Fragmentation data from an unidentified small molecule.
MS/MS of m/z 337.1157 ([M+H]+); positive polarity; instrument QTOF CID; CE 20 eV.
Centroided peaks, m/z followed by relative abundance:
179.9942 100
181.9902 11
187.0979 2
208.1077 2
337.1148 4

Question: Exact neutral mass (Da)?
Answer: 336.1079
Question: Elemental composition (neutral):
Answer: C15H20N4OS2
Question: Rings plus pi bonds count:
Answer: 8
Question: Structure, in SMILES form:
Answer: NC(=O)CN1CCC(NCc2cnc(-c3cccs3)s2)CC1
